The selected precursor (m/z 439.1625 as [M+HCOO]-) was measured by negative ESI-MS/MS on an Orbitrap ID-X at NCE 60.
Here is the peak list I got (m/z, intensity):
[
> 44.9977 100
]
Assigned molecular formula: C21H22N4O4
SMILES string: Cn1cc2c(n1)C(O)CC1(CCN(C(=O)c3ccc(-c4cnco4)cc3)CC1)O2
